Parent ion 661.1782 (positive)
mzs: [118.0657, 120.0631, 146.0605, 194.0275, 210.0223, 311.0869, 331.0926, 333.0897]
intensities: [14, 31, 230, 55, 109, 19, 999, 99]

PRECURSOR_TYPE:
[2M+H]+
Formula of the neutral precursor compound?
C14H16F2N2O3S
Give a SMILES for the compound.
O=C1NCCc2ccc(S(=O)(=O)N(CC(F)F)C3CC3)cc21
MS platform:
Bruker timsTOF Pro 2
Collision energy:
20/40/60 eV combined
Collision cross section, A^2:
235.8
